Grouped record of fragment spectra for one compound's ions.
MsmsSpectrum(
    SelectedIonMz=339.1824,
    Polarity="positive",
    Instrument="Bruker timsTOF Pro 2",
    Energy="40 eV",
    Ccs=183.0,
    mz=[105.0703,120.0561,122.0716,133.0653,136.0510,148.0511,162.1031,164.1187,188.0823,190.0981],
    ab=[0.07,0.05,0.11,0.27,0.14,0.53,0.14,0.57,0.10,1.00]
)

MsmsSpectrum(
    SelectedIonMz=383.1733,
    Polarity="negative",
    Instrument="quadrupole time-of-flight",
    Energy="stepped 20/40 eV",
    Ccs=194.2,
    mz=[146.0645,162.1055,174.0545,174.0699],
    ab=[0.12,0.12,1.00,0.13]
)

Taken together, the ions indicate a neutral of 338.1751 from 339.1824 as [M+H]+, 338.1751 from 383.1733 as [M+HCOO]-.
FORMULA	C19H22N4O2
FRAGMENTS	from the [M+H]+ precursor, 190.0981 C10H12N3O+, 164.1187 C9H14N3+, 148.0511 C7H6N3O+, 136.0510 C6H6N3O+, 133.0653 C9H9O+
SMILES	O=C(Nc1cccnc1N1CCCC1)NC1c2ccccc2CC1O
NAME	3-[(1R,2S)-2-hydroxy-2,3-dihydro-1H-inden-1-yl]-1-[2-(pyrrolidin-1-yl)pyridin-3-yl]urea
